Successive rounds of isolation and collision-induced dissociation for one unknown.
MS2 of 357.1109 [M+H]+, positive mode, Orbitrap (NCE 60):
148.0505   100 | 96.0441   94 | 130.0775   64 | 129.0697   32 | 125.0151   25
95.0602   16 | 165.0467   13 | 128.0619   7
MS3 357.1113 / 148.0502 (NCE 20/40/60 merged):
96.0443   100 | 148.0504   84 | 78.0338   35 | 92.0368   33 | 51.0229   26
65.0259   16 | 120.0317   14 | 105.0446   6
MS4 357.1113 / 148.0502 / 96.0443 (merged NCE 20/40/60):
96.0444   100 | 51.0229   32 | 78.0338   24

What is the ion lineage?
C18H18ClN4O2+, minus C11H12ClNO gives C7H6N3O+, minus C2N2 gives C5H6NO+
formula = C18H17ClN4O2
smiles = O=C(Cn1nc2ccccn2c1=O)N1CCCC1c1ccccc1Cl
